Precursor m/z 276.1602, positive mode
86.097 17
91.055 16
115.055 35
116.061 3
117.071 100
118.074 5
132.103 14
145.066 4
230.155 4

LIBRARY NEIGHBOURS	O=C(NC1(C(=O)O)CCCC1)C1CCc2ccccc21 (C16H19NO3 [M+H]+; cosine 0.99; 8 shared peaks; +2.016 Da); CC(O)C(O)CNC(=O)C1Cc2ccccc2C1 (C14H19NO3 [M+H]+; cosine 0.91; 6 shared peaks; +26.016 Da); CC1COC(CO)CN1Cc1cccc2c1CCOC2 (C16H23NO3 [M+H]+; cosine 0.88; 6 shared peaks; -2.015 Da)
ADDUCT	[M+H]+
FORMULA	C16H21NO3
FRAGMENTS	117.071 C9H9+, 115.055 C9H7+, 86.097 C5H12N+
SMILES	CC(C)CC(NC(=O)C1Cc2ccccc2C1)C(=O)O
INSTRUMENT	Bruker timsTOF Pro 2
COLLISION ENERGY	stepped 20/40/60 eV
CCS	164.4
